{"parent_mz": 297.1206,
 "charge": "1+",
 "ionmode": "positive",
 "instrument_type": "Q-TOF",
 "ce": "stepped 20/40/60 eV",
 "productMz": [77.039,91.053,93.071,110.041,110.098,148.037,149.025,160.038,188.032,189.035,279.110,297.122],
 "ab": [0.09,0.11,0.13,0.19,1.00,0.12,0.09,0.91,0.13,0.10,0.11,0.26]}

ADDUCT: [M+H-NH3]+
FORMULA: C15H18F3N3O
RDBE: 7
SMILES: NC1CC(NC(=O)Cc2cccc(C(F)(F)F)n2)C12CCC2
NAME: N-{3-aminospiro[3.3]heptan-1-yl}-2-[6-(trifluoromethyl)pyridin-2-yl]acetamide
